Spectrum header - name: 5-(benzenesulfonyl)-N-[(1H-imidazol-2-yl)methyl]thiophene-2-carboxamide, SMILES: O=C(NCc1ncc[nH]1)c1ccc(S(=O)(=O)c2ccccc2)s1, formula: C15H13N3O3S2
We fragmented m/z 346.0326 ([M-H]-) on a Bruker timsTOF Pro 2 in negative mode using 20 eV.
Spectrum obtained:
strong (>30%): 122.036 [C5H4N3O-] 222.989 [C10H7O2S2-] 265.996 [C11H8NO3S2-] 346.034 [C15H12N3O3S2-]
medium (5-30%): 204.022
weak (<5%): 141.001 [C6H5O2S-]
Collision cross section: 181.2
